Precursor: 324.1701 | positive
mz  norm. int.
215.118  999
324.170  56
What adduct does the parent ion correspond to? [M+H]+. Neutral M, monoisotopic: 323.1634. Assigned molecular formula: C19H21N3O2. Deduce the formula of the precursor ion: C19H22N3O2+. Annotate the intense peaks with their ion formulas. 215.118 C13H15N2O+. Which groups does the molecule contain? benzene ring, pyridine, piperidine. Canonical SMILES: Cc1cc(OCC2CCCN(c3nc4ccccc4o3)C2)ccn1. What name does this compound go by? 2-(3-{[(2-methylpyridin-4-yl)oxy]methyl}piperidin-1-yl)-1,3-benzoxazole. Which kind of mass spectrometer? Orbitrap ID-X. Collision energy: NCE 15.
